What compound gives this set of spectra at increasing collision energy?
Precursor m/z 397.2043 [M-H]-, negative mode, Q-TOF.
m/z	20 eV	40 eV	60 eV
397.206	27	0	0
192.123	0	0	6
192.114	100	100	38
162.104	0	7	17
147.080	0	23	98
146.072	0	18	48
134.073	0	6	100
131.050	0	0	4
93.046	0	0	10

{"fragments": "192.114 C10H14N3O-, 162.104 C9H12N3-, 146.072 C8H8N3-", "formula": "C22H27FN4O2", "smiles": "Cc1nc(N2CCOCC2)ccc1NC(=O)NC1(c2ccc(F)cc2)CCCC1"}
